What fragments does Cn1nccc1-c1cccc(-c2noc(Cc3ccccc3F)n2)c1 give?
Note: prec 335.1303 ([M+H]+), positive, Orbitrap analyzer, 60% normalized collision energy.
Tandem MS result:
strong (>30%): 109.0446 [C7H6F+]
medium (5-30%): 131.0602 [C8H7N2+] 157.0759 [C10H9N2+] 184.0729 184.0872 199.0977 [C11H11N4+] 200.0818
weak (<5%): 130.0651 131.0726 155.0600 [C10H7N2+] 165.1134 172.0868
